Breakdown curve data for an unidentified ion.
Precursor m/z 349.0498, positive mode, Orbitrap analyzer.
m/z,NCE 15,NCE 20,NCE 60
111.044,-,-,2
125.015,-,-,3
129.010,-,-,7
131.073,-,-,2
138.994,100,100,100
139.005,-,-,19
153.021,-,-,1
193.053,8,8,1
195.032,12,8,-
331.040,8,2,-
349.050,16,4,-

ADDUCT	[M+H]+
FRAGMENTS	195.032 C9H8ClN2O+; 138.994 C7H4ClO+
FORMULA	C17H14Cl2N2O2
SMILES	CC1=NN(C(=O)c2ccccc2Cl)C(O)(c2ccc(Cl)cc2)C1
